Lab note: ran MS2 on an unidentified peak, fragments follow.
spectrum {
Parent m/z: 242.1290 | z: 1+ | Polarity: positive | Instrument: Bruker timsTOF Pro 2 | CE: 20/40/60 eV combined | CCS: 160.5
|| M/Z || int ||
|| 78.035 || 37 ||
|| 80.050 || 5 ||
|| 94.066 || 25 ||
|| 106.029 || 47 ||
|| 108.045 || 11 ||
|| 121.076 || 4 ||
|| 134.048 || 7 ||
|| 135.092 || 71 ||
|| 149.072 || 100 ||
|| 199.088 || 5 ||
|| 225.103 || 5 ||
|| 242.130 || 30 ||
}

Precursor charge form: [M+H]+
Calc. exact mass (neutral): 241.1215
Formula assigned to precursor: C14H16N3O+
Write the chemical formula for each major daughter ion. 149.072 C8H9N2O+; 135.092 C8H11N2+; 106.029 C6H4NO+
How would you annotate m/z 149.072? C8H9N2O+
Fragment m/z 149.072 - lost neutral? C6H7N
MolecularFormula: C14H15N3O
RDB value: 9
Which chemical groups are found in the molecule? amide; pyridine
Structure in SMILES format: CC1c2cccn2CCN1C(=O)c1cccnc1
